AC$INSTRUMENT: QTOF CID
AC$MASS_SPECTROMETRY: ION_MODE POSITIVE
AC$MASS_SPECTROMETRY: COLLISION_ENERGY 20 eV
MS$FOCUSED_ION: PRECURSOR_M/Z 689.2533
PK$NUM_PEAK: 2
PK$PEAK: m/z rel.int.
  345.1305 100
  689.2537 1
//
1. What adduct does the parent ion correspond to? [2M+H]+
2. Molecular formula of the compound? C15H24N2O3S2
3. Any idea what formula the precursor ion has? C30H49N4O6S4+
